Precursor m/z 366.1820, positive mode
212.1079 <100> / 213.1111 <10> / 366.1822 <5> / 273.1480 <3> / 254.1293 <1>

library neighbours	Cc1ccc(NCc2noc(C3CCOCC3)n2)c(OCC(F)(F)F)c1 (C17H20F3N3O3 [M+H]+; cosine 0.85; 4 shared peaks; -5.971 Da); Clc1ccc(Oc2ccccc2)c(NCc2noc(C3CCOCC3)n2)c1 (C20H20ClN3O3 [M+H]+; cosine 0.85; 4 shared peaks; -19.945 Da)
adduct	[M+H]+
formula	C21H23N3O3
smiles	CN(Cc1noc(C2CCOCC2)n1)c1ccccc1Oc1ccccc1
instrument	Bruker timsTOF Pro 2
collision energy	20 eV
ccs	190.2
